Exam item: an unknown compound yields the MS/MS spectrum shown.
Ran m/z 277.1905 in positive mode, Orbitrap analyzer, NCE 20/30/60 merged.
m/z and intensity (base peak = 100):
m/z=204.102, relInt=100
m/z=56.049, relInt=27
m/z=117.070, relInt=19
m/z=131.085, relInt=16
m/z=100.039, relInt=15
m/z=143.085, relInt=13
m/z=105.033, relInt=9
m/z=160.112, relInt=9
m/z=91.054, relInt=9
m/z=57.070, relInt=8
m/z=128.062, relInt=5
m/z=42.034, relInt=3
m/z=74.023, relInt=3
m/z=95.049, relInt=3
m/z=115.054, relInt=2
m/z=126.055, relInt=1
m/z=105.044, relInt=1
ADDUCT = [M+H]+
FORMULA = C16H24N2O2
SMILES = CC(C)(C)OC(=O)N1CCC(N)(c2ccccc2)CC1
